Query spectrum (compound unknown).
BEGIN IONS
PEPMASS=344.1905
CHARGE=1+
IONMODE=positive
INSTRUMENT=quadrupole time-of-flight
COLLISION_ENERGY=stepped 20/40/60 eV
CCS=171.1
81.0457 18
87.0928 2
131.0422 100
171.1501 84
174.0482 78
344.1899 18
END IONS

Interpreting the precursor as [M+H]+ gives M = 344.1905 - 1.0073, i.e. 343.1832 Da.
There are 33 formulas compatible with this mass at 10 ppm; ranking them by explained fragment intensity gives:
C12H24F3N5O3 +0.3 ppm, 100%
C16H27FN3O2P +2.1 ppm, 100%
C15H23F2N5O2 +3.6 ppm, 100%
Tie-break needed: C15H23F2N5O2 = C12H24F3N5O3 on fragment coverage. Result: C15H23F2N5O2 (+3.6 ppm, RDBE 6).
Assign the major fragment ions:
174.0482 C6H6F2N3O+, loss of C9H18N2O
171.1501 C9H19N2O+, loss of C6H5F2N3O
131.0422 C5H5F2N2+, loss of C10H19N3O2
Cleaved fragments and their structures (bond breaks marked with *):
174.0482 *C(=O)NCc1nccn1C(F)F
171.1501 *N1CCN(C(=O)C(C)(C)C)CC1
131.0422 *Cc1nccn1C(F)F
The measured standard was N-{[1-(difluoromethyl)-1H-imidazol-2-yl]methyl}-4-(2,2-dimethylpropanoyl)piperazine-1-carboxamide (C15H23F2N5O2), SMILES CC(C)(C)C(=O)N1CCN(C(=O)NCc2nccn2C(F)F)CC1.
